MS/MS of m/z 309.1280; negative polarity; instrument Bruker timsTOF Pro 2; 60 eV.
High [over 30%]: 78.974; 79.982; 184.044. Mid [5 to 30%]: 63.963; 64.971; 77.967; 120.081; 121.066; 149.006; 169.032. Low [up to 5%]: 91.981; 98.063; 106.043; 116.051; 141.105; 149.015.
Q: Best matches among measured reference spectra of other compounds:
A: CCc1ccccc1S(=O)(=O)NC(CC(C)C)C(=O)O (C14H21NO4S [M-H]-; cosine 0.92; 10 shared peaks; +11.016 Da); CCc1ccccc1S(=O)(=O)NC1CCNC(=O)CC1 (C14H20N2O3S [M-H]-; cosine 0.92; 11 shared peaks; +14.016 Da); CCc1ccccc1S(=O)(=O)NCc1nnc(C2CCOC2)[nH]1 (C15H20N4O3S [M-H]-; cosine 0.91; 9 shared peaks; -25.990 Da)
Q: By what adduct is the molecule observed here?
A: [M-H]-
Q: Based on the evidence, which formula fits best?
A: C15H22N2O3S
Q: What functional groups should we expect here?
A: lactam, sulfonamide, benzene ring
Q: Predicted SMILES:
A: CCc1ccccc1S(=O)(=O)NCC1CCN(C)C(=O)C1
Q: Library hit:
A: 2-ethyl-N-[(1-methyl-2-oxopiperidin-4-yl)methyl]benzene-1-sulfonamide
